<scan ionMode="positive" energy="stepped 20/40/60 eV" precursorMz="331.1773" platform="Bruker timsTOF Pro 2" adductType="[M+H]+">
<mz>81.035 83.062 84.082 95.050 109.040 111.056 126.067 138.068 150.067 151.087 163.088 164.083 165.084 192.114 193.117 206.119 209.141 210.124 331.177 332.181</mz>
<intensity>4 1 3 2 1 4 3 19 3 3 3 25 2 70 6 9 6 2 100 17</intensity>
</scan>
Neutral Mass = 330.1692
Precursor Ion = C17H23N4O3+
Formula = C17H22N4O3
Groups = amide; aniline nitrogen; piperidine; furan
Smiles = Cn1ccnc(N2CCCC(NC(=O)CCc3ccoc3)C2)c1=O
